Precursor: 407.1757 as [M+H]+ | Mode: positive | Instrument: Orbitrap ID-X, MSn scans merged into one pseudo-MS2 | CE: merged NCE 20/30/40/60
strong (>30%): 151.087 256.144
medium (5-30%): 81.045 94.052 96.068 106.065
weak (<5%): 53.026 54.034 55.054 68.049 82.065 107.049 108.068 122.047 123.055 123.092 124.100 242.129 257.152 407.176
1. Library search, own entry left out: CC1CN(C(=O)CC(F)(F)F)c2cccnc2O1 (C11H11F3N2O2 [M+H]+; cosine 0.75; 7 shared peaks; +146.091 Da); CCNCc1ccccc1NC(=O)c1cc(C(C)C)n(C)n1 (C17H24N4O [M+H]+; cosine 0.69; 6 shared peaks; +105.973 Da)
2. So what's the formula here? C19H26N4O4S
3. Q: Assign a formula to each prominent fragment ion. 256.144 C15H18N3O+; 151.087 C8H11N2O+; 106.065 C7H8N+; 96.068 C5H8N2+; 94.052 C5H6N2+
4. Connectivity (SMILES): CCCc1cc(C(=O)Nc2ccc(CS(=O)(=O)N3CCOCC3)cc2)n(C)n1
